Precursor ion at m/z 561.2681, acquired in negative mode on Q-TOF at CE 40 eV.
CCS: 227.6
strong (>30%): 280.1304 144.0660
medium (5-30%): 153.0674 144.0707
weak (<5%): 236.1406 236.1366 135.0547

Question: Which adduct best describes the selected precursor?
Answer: [2M-H]-
Question: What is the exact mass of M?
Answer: 281.1376
Question: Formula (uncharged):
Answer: C13H19N3O4
Question: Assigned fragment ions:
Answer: 280.1304 C13H18N3O4-, 144.0660 C6H10NO3-
Question: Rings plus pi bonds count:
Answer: 6
Question: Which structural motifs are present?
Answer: carboxylic acid, amide, morpholine, pyrazole
Question: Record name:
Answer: 2-{4-[2-(3,5-dimethyl-1H-pyrazol-4-yl)acetyl]morpholin-2-yl}acetic acid
Question: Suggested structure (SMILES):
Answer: Cc1n[nH]c(C)c1CC(=O)N1CCOC(CC(=O)O)C1
